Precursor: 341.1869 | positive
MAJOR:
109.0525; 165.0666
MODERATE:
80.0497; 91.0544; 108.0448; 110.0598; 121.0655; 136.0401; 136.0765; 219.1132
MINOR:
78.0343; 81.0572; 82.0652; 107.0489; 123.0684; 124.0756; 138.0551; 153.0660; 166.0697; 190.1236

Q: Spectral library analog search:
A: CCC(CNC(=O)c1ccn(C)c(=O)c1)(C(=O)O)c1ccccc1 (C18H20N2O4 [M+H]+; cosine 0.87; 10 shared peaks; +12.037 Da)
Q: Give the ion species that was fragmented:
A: [M+H]+
Q: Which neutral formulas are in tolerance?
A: C18H29O4P (-2.1 ppm), C20H24N2O3 (+2.7 ppm), C12H28N4O5S (+4.7 ppm); 42 CHNOPSFCl formulas within 10 ppm
Q: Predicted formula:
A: C20H24N2O3
Q: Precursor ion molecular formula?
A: C20H25N2O3+
Q: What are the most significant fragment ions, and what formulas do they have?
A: 165.0666 C8H9N2O2+, 110.0598 C6H8NO+, 109.0525 C6H7NO+
Q: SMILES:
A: C(=O)(c1ccn(C)c(=O)c1)N1CCC(Cc2ccccc2OC)CC1
Q: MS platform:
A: Bruker timsTOF Pro 2
Q: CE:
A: 60 eV
Q: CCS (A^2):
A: 185.2
